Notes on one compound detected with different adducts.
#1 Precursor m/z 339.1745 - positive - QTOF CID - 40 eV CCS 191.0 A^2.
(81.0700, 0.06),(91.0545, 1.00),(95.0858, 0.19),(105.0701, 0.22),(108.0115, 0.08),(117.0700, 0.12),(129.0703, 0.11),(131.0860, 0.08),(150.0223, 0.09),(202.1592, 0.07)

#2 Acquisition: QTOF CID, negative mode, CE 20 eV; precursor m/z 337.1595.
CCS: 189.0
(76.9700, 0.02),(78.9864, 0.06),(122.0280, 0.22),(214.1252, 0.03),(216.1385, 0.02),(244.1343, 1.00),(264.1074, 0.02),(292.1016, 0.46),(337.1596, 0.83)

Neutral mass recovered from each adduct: 338.1672 from 339.1745 as [M+H]+; 338.1668 from 337.1595 as [M-H]-.
formula	C17H26N2O3S
fragments	from the [M-H]- precursor, 292.1016 C15H18NO3S-; 214.1252 C14H16NO-; 122.0280 C3H8NO2S-; 78.9864 CH3O2S-
smiles	CN(C)S(=O)(=O)CC(=O)NCC1CCC(c2ccccc2)CC1
